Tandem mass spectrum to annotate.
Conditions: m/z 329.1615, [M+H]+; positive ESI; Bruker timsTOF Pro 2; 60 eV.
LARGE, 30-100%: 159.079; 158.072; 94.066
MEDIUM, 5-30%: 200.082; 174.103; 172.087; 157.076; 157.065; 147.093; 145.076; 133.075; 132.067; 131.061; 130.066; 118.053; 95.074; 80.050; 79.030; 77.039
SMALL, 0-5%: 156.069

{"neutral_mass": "328.1535", "precursor_ion": "C17H21N4O3+", "fragments": "158.072 C9H8N3+; 131.061 C8H7N2+; 94.066 C6H8N+", "formula": "C17H20N4O3", "rdbe": "10", "groups": "ester, amide, methoxy", "smiles": "COC(=O)C1CC(NC(=O)c2cc(C)n(-c3cnccn3)c2C)C1"}
